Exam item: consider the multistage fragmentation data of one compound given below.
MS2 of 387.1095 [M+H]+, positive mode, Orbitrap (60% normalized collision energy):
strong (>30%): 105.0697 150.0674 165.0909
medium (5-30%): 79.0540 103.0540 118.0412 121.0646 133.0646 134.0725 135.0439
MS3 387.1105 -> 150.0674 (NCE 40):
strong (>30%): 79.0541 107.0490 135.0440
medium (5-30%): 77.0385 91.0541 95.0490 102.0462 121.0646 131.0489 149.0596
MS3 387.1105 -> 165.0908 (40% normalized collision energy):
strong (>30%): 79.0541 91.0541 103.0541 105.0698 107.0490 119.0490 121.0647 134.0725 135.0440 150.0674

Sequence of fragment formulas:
C20H20ClN2O4+ -(C10H7ClN2O2)-> C10H13O2+
From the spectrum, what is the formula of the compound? C20H19ClN2O4. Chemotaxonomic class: Benzene and substituted derivatives. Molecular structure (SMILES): COc1ccc(CCNC(=O)c2cc(-c3ccccc3Cl)on2)cc1OC.
